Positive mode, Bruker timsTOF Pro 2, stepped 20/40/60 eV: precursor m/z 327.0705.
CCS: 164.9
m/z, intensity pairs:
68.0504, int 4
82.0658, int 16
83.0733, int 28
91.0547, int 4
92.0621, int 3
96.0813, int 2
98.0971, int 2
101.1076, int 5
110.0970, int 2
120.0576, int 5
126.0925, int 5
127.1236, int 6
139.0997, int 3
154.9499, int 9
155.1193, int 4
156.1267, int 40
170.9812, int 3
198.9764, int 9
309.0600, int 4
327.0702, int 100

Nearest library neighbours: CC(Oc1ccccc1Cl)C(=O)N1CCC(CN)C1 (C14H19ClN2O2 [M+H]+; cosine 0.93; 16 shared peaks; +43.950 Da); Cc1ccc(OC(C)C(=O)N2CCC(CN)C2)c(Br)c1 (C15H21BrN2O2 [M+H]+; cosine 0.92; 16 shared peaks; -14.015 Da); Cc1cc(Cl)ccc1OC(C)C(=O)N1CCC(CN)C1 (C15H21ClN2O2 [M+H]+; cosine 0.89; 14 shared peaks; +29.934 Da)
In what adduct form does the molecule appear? [M+H]+
Deduce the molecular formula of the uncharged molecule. C14H19BrN2O2
Elemental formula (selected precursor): C14H20BrN2O2+
Please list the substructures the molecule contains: amide; primary amine; benzene ring; pyrrolidine; aryl bromide
Can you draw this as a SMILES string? CC(Oc1ccc(Br)cc1)C(=O)N1CCC(CN)C1
